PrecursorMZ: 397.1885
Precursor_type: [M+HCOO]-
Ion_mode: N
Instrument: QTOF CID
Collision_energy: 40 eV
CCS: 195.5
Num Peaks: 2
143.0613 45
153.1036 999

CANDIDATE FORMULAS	C20H24N4O2 (+1.1 ppm), C14H30Cl2N6 (-1.7 ppm), C20H32OS2 (+2.4 ppm), C14H29ClN4O4 (+7.3 ppm); 40 CHNOPSFCl formulas within 10 ppm
FORMULA	C20H24N4O2
PRECURSOR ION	C21H25N4O4-
FRAGMENTS	153.1036 C8H13N2O-, 143.0613 C9H7N2-
GROUPS	amide, benzene ring, pyrrolidine, pyrazole
SMILES	O=C(NC1CC1)C1CCCN1C(=O)CCc1cnn(-c2ccccc2)c1
